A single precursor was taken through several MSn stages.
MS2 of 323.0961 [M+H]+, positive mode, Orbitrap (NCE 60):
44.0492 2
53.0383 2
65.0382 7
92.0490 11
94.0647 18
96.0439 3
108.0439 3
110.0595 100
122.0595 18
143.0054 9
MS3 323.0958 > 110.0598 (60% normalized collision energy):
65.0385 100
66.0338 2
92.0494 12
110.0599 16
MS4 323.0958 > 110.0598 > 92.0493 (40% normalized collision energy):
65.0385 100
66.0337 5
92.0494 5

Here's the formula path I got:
C16H17ClFN2O2+ -(C10H9ClFNO)-> C6H8NO+ -(H2O)-> C6H6N+
formula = C16H16ClFN2O2
smiles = CN(Cc1cccnc1OC)C(=O)Cc1c(F)cccc1Cl
name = 2-(2-CHLORO-6-FLUOROPHENYL)-N-[(2-METHOXYPYRIDIN-3-YL)METHYL]-N-METHYLACETAMIDE
